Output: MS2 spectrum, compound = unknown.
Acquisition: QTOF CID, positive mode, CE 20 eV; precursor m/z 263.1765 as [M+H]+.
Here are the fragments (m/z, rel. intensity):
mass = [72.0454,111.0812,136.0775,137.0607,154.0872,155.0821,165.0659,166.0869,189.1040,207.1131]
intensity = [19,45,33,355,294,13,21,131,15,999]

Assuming [M+H]+, what neutral mass results? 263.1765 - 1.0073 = 262.1692 Da.
How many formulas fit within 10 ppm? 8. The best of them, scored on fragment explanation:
C12H23FN2O3 -0.2 ppm, 6%
C8H22N8S +1.6 ppm, 97%
C15H22N2O2 +4.2 ppm, 100%
C10H23ClN6 +7.4 ppm, 97%
The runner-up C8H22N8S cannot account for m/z 111.0812, which C15H22N2O2 explains as C7H11O+.
C15H22N2O2 explains the most fragment signal, so it is taken as the formula (+4.2 ppm, 6 rings plus double bonds).
Fragment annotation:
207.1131 C11H15N2O2+, loss of butene (C4H8)
166.0869 C9H12NO2+, loss of C6H11N
154.0872 C8H12NO2+, loss of C7H11N
137.0607 C8H9O2+, loss of C7H14N2
136.0775 C8H10NO+, loss of C7H13NO
111.0812 C7H11O+, loss of C8H12N2O
Product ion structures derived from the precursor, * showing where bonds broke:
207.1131 *N(CCC#N)C(=O)c1occc1C(C)C
154.0872 *N(*)C(=O)c1occc1C(C)C
137.0607 *C(=O)c1occc1C(C)C
111.0812 *c1occc1C(C)C
Identified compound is N-tert-butyl-N-(2-cyanoethyl)-3-(propan-2-yl)furan-2-carboxamide; C15H22N2O2; CC(C)c1ccoc1C(=O)N(CCC#N)C(C)(C)C
